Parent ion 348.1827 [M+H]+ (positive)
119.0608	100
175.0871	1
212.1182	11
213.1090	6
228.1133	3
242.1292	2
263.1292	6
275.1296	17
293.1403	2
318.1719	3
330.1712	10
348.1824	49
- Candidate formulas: C17H22FN5O2 (-0.9 ppm), C20H21N5O (+2.3 ppm), C15H27FN3O3P (-5.7 ppm), C13H28ClF2N3O3 (-9.5 ppm); 39 CHNOPSFCl formulas within 10 ppm
- Which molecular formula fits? C20H21N5O
- Putative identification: 1-methyl-4-({[(2S,3S)-2-(1-phenyl-1H-imidazol-2-yl)oxolan-3-yl]amino}methyl)-1H-pyrrole-2-carbonitrile
- Inferred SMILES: Cn1cc(CNC2CCOC2c2nccn2-c2ccccc2)cc1C#N
- Instrument: Bruker timsTOF Pro 2
- CE: 20 eV
- Collision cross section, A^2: 182.5
